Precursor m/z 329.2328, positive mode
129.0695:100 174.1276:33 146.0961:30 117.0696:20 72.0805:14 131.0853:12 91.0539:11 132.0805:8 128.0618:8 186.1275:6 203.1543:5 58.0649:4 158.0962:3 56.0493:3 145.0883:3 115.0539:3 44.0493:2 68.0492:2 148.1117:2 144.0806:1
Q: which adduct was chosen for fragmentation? [M+H]+. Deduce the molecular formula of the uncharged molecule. C19H28N4O. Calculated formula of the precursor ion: C19H29N4O+. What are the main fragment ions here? 174.1276 C12H16N+, 146.0961 C10H12N+, 132.0805 C9H10N+, 131.0853 C10H11+, 129.0695 C10H9+, 117.0696 C9H9+, 91.0539 C7H7+, 72.0805 C4H10N+. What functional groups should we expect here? primary amine, tertiary amine, benzene ring, pyrrolidine. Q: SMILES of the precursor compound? CC(c1nc(C(C)(C)C)no1)N1CC(CN)C(c2ccccc2)C1. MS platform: Orbitrap ID-X. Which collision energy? NCE 60%.
